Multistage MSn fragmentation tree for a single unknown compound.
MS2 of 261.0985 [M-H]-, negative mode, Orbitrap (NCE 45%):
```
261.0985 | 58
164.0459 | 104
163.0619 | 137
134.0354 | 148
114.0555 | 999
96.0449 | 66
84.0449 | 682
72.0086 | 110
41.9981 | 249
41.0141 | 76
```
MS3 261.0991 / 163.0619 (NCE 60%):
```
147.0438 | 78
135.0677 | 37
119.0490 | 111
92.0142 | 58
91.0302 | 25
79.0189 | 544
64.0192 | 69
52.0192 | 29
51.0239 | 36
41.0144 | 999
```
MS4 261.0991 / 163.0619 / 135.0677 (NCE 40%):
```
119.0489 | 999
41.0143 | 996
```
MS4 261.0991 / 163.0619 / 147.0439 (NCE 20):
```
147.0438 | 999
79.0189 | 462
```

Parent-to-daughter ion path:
C12H13N4O3-, minus C5H6O2 gives C7H7N4O-, minus CO gives C6H7N4-
C12H13N4O3-, minus C5H6O2 gives C7H7N4O-, minus H2N gives C7H5N3O-
{"formula": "C12H14N4O3", "smiles": "O=C(NCc1nc(-c2ccco2)n[nH]1)C1CCCO1"}
